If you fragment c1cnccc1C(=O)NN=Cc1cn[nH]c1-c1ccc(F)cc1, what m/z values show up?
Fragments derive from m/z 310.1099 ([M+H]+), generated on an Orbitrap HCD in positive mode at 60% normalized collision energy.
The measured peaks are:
[78.0335, 35] <C5H4N+>, [79.0413, 35], [80.0491, 100] <C5H6N+>, [92.0491, 5], [93.0444, 14] <C5H5N2+>, [95.0600, 9] <C5H7N2+>, [96.0441, 6], [105.0444, 26] <C6H5N2+>, [106.0285, 19] <C6H4NO+>, [111.0311, 5], [120.0553, 7] <C6H6N3+>, [121.0394, 64] <C6H5N2O+>, [123.0551, 22] <C6H7N2O+>, [133.0446, 38], [134.0398, 12], [136.0555, 5], [160.0557, 6], [161.0508, 4] <C9H6FN2+>, [163.0667, 17] <C9H8FN2+>, [188.0620, 6] <C10H7FN3+>
